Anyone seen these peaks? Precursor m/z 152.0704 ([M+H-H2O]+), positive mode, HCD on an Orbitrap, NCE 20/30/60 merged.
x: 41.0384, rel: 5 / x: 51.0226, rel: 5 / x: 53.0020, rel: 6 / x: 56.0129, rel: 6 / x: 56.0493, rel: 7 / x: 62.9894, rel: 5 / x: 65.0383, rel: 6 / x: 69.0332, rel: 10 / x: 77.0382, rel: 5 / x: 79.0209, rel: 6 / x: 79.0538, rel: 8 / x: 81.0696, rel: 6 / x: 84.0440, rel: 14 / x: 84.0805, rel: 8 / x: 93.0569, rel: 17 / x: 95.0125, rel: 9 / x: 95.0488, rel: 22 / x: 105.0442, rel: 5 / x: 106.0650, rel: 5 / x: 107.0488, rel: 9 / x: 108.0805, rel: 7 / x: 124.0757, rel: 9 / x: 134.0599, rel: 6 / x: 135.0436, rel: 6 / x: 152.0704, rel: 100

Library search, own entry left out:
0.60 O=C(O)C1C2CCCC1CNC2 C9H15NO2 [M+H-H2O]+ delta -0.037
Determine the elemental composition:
C8H11NO3
Precursor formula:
C8H10NO2+
Which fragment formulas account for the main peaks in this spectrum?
95.0488 C6H7O+; 93.0569 C6H7N+; 84.0440 C4H6NO+
Neutral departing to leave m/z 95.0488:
C2H3NO
double_bond_equivalents:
4
Does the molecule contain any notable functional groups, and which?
carboxylic acid, amide
What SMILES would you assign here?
C(=O)(NC1CC1)C1(C(=O)O)CC1
